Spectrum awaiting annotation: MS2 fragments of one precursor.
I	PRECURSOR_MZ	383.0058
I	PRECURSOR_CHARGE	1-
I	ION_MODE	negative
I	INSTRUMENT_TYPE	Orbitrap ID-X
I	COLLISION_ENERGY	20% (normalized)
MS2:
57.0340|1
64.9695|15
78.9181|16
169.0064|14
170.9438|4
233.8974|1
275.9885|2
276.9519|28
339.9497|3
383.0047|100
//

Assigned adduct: [M-H]-. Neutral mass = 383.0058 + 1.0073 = 384.0131 Da.
Allowing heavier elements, C15H17BrN2O3S fits at -3.3 ppm (RDBE 8).
Peak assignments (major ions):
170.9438 C6H4BrO-, loss of C9H12N2O2S
169.0064 C6H5N2O2S-, loss of C9H11BrO
78.9181 Br-, loss of C15H16N2O3S; bromide
64.9695 HO2S-, loss of C15H15BrN2O
Assigned: 4-bromo-3-propoxy-N-(4-pyridinylmethyl)benzenesulfonamide / C15H17BrN2O3S / CCCOc1cc(S(=O)(=O)NCc2ccncc2)ccc1Br
Caveat: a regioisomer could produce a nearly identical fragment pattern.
